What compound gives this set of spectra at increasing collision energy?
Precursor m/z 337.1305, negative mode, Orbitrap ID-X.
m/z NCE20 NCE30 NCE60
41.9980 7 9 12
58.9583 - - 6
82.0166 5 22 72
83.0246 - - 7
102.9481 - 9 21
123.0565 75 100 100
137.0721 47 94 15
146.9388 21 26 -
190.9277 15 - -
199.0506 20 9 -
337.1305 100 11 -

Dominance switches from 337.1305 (C18H17N4O3-) to 123.0565 (C6H7N2O-) across the collision energy range.
Question: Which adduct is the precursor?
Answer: [M-H]-
Question: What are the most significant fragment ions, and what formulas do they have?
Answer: 199.0506 C11H7N2O2-, 137.0721 C7H9N2O-, 123.0565 C6H7N2O-, 41.9980 CNO-
Question: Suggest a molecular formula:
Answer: C18H18N4O3
Question: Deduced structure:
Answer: Cc1ncn(CC(=O)NCc2cncc(-c3ccco3)c2)c(=O)c1C
